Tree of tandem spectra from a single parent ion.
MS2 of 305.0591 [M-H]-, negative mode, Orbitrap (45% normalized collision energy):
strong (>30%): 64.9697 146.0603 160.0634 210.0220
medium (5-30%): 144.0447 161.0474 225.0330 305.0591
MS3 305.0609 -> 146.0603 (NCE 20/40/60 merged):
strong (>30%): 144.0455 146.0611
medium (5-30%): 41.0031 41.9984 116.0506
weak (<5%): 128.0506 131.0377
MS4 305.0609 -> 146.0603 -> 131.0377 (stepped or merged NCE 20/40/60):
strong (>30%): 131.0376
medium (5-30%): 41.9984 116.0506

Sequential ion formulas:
C14H13N2O4S- -(C5H5NO3S)-> C9H8NO- -(CH3)-> C8H5NO-
formula	C14H14N2O4S
smiles	O=C1CCc2cc(S(=O)(=O)NCc3ccco3)ccc2N1
name	N-(2-furylmethyl)-2-oxo-1,2,3,4-tetrahydro-6-quinolinesulfonamide
